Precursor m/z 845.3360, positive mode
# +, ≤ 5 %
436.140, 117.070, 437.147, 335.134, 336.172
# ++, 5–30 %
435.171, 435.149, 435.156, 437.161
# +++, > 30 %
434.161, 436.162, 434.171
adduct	[2M+Na]+
formula	C23H26ClN3O2
smiles	O=C(NCCC(=O)N1CCN(CC=Cc2ccccc2)CC1)c1ccc(Cl)cc1
instrument	Bruker timsTOF Pro 2
collision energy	20/40/60 eV combined
